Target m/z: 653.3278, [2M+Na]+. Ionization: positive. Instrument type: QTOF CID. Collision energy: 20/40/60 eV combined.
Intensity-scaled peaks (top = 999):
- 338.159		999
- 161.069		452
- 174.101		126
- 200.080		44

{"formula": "C16H21N5O2", "fragments": "338.159 C16H21N5NaO2+; 174.101 C8H13N3Na+; 161.069 C7H10N2NaO+", "smiles": "COc1ccc(C)nc1NC(=O)NCc1cc(C2CC2)n(C)n1"}
